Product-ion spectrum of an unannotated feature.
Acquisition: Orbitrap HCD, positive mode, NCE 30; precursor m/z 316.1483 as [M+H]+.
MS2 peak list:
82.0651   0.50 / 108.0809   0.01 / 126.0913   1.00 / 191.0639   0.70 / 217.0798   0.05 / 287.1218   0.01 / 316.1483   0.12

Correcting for [M+H]+, the parent compound comes out at 316.1483 - 1.0073 = 315.1410 Da.
Against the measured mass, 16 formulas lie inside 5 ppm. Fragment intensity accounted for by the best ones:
C12H24F2NO4P -0.2 ppm, 100%
C11H20F3N3O4 +1.4 ppm, 100%
C17H21N3OS +1.6 ppm, 100%
C16H23ClFNO2 +2.8 ppm, 100%
Tie-break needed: C17H21N3OS = C11H20F3N3O4 on fragment coverage. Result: C17H21N3OS (+1.6 ppm, RDBE 9).
Taking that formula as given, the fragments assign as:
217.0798 C12H13N2S+, loss of C5H9NO
191.0639 C10H11N2S+, loss of C7H11NO
126.0913 C7H12NO+, loss of C10H10N2S
82.0651 C5H8N+, loss of C12H14N2OS
Fragment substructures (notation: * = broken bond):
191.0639 *Nc1ccc2nc(C3CC3)sc2c1
126.0913 *C(=O)CCC1CCNC1
82.0651 *CC1CCNC1
Assigned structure O=C(CCC1CCNC1)Nc1ccc2nc(C3CC3)sc2c1; molecular formula C17H21N3OS.
